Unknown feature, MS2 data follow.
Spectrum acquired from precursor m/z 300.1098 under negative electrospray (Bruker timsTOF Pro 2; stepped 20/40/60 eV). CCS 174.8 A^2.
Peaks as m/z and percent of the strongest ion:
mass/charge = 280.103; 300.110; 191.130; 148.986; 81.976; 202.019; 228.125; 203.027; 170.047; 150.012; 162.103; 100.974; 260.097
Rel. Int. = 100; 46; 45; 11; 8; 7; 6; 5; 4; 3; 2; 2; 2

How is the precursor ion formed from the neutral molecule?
[M-H]-
Elemental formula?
C12H17F2N5S
Title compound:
N-[(3-tert-butyl-1-methyl-1H-pyrazol-4-yl)methyl]-5-(difluoromethyl)-1,3,4-thiadiazol-2-amine
Report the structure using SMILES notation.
Cn1cc(CNc2nnc(C(F)F)s2)c(C(C)(C)C)n1
